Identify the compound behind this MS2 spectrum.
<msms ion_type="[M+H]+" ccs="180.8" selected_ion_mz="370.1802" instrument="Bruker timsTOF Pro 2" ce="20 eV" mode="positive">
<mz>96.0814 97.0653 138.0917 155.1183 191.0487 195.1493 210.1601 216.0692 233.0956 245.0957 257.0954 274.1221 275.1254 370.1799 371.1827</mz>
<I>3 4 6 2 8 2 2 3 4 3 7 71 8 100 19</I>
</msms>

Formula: C17H27N3O4S
Groups: amide, lactam, sulfonamide
Smiles: O=C1CCC(NS(=O)(=O)C2CN(C(=O)C3CCCC3)C2)C2(CCC2)N1
